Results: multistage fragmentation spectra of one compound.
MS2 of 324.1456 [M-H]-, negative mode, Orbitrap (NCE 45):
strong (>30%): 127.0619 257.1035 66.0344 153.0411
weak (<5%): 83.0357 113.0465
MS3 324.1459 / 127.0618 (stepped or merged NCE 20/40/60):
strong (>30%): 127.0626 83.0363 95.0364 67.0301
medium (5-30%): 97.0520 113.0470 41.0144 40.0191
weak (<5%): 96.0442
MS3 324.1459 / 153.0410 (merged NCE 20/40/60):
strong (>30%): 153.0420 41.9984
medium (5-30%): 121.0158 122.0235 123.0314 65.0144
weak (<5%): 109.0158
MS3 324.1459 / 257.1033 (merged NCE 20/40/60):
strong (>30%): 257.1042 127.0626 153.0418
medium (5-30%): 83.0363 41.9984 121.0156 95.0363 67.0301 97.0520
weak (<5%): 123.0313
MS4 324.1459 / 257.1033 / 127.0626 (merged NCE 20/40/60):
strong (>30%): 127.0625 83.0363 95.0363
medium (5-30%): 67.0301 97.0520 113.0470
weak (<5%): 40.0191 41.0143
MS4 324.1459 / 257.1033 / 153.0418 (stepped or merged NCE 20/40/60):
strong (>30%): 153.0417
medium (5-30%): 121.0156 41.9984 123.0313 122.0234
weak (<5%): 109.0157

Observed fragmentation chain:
C17H18N5O2-, minus C13H11NO gives C4H7N4O-
C17H18N5O2-, minus C12H13N gives C5H5N4O2-
C17H18N5O2-, minus C4H5N gives C13H13N4O2-, minus C9H6O gives C4H7N4O-
C17H18N5O2-, minus C4H5N gives C13H13N4O2-, minus C8H8 gives C5H5N4O2-
Proposed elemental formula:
C17H19N5O2
Top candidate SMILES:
COCc1nc(NC(=O)CC(c2ccccc2)n2cccc2)n[nH]1
